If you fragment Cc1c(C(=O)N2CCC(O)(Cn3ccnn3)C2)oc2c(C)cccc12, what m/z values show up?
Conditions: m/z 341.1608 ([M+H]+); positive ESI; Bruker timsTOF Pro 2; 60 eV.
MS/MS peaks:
[91.055, 50],[102.047, 3] (C8H6+),[115.055, 100] (C9H7+),[117.070, 75] (C9H9+),[127.055, 5] (C10H7+),[128.063, 10] (C10H8+),[145.065, 9] (C10H9O+),[173.061, 72] (C11H9O2+)
